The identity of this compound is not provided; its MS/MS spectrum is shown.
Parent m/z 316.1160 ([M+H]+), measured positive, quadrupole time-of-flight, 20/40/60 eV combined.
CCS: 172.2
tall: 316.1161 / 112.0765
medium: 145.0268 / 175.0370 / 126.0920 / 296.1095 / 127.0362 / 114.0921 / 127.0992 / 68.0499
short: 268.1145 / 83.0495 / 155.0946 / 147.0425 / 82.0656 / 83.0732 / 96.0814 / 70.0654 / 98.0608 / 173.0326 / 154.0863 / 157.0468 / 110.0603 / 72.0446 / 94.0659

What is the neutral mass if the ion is [M+H]+? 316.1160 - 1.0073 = 315.1087 Da.
Elemental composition C15H16F3NO3 (+1.6 ppm, RDBE 7), picked from 49 formulas within 10 ppm.
Product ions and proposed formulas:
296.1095 C15H16F2NO3+, loss of hydrogen fluoride (FH)
175.0370 C8H6F3O+, loss of C7H11NO2
145.0268 C7H4F3+, loss of C8H13NO3
126.0920 C7H12NO+, loss of C8H5F3O2
112.0765 C6H10NO+, loss of C9H7F3O2
Fragment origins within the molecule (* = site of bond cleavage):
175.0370 *COc1cccc(C(F)(F)F)c1
145.0268 *c1cccc(C(F)(F)F)c1
112.0765 *N1CC2COCC2C1
The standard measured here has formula C15H16F3NO3 and structure O=C(COc1cccc(C(F)(F)F)c1)N1CC2COCC2C1.
Because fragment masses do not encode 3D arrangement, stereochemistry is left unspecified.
